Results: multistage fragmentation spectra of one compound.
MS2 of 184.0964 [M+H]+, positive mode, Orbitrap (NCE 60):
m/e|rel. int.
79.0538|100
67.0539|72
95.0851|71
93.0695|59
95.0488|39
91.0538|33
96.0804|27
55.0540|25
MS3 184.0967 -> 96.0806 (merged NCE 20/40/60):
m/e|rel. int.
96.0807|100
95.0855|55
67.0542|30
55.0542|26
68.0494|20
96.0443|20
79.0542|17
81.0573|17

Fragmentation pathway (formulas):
C9H14NO3+ -(C3H4O3)-> C6H10N+
Q: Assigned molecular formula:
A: C9H13NO3
Q: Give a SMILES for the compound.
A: O=C1CC2CCC(C(=O)O)CC2N1
